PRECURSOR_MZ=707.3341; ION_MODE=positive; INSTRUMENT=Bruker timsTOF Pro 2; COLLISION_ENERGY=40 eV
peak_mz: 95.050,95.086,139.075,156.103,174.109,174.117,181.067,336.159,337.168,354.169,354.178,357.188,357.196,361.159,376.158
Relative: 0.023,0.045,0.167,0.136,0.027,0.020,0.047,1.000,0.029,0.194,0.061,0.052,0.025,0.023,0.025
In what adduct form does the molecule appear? [2M+H]+. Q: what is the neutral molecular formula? C18H24FNO5. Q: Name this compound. 3-[3-(3-fluoro-4-methoxyphenyl)propanamido]-2-(oxan-4-yl)propanoic acid. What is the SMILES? O(C)c1ccc(CCC(=O)NCC(C(=O)O)C2CCOCC2)cc1F.
